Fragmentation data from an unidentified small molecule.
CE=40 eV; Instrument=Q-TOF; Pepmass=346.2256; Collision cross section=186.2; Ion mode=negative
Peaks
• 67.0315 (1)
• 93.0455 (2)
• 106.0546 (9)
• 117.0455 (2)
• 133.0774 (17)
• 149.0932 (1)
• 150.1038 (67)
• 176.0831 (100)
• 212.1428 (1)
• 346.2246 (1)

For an [M-H]- ion, the uncharged species has mass 346.2256 + 1.0073 = 347.2329 Da.
Mass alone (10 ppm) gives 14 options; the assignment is C18H29N5O2, error +2.2 ppm, RDBE 7.
Breaking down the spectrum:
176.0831 C9H10N3O-, loss of C9H18N2O
150.1038 C8H12N3-, loss of C10H16N2O2
133.0774 C8H9N2-, loss of C10H19N3O2
106.0546 C6H6N2-, loss of C12H22N3O2
Candidate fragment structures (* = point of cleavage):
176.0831 *C(=O)N1CCCCC1c1cn[nH]c1
150.1038 *N1CCCCC1c1cn[nH]c1
133.0774 *CCCCC(*)c1cn[nH]c1
106.0546 *CCC(*)c1cn[nH]c1
The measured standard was N-[2-(1-acetylpiperidin-4-yl)ethyl]-2-(1H-pyrazol-4-yl)piperidine-1-carboxamide (C18H29N5O2), SMILES CC(=O)N1CCC(CCNC(=O)N2CCCCC2c2cn[nH]c2)CC1.
